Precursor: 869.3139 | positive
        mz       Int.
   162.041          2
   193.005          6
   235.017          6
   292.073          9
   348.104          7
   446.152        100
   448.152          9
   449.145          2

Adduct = [2M+Na]+
Formula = C23H25N3O3S
Precursor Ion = C46H50N6NaO6S2+
Groups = amide; thioether; benzene ring
Smiles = Cc1cc(NC(=O)CSCC(=O)N(C2CC2)C(C)c2cccc3ccccc23)no1
Instrument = Bruker timsTOF Pro 2
Collision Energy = 60 eV
Ccs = 287.6
